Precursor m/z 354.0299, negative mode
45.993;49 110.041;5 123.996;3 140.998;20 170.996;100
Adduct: [M+HCOO]-
Candidate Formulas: C13H9ClFN3O3 (+0.2 ppm), C8H14F3NO4S2 (+0.2 ppm), C14H4F5N3 (-2.7 ppm), C15H8N3O3P (+4.4 ppm); 35 CHNOPSFCl formulas within 5 ppm
Formula: C13H9ClFN3O3
Rdbe: 10
Smiles: O=C(Nc1ccc(F)cc1)Nc1ccc(Cl)c([N+](=O)[O-])c1
Name: DTHIB
Instrument: Orbitrap ID-X
Collision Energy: 60% (normalized)
